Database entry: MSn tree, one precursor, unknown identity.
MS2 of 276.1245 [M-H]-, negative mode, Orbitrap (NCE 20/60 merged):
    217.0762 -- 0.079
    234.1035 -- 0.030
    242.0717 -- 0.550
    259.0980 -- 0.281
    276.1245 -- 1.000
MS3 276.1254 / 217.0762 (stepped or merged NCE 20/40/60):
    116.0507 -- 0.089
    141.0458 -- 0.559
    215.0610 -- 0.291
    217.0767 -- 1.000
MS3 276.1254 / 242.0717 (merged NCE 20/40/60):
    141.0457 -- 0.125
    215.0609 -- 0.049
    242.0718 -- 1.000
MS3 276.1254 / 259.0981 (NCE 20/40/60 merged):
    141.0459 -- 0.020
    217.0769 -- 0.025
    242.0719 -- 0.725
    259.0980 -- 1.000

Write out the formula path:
C16H14N5-, minus CH5N3 gives C15H9N2-
C16H14N5-, minus H6N2 gives C16H8N3-
C16H14N5-, minus H3N gives C16H11N4-
1. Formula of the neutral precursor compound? C16H15N5
2. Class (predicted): Indoles and derivatives / Indoles
3. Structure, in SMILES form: N=C(N)c1ccc(-c2cc3ccc(C(=N)N)cc3[nH]2)cc1
4. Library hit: dapi
